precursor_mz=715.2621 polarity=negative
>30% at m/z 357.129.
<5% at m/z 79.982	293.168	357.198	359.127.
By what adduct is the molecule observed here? [2M-H]-. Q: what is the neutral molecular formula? C19H22N2O3S. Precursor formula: C38H43N4O6S2-. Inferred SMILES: CC1CCCc2ccccc2C1NC(=O)c1ccc(S(N)(=O)=O)cc1. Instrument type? Bruker timsTOF Pro 2. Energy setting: 20/40/60 eV combined. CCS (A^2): 261.1.
